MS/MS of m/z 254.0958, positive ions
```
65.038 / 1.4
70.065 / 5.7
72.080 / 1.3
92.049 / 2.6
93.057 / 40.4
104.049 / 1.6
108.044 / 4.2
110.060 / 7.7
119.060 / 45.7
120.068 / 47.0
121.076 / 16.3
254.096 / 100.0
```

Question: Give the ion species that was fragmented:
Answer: [M+H]+
Question: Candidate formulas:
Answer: C11H15N3O2S (+0.1 ppm), C19H11N (-2.5 ppm), C8H13F2N3O4 (+4.4 ppm); 9 CHNOPSFCl formulas within 5 ppm
Question: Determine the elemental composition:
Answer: C11H15N3O2S
Question: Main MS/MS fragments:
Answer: 120.068 C7H8N2+, 119.060 C7H7N2+, 93.057 C6H7N+
Question: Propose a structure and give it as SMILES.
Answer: C1CN(S(=O)(=O)N2CCCC2)c2ncccc21
Question: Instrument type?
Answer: Orbitrap ID-X
Question: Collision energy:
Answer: stepped or merged NCE 20/45/60
